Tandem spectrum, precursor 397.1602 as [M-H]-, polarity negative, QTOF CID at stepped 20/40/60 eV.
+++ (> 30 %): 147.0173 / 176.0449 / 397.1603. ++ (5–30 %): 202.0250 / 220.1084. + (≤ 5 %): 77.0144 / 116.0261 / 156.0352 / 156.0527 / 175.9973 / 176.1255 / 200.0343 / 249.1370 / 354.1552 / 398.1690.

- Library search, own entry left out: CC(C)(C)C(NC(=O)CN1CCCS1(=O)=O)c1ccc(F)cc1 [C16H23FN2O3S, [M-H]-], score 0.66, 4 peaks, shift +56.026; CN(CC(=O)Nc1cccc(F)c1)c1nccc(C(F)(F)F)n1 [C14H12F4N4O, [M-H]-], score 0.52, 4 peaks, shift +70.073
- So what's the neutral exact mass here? 398.1678
- Formula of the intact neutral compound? C17H21F3N6O2
- Unsaturation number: 9
- Inferred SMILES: CC(C)n1cc(C2OCCC2NC(=O)NCc2cnc(C(F)(F)F)nc2)cn1
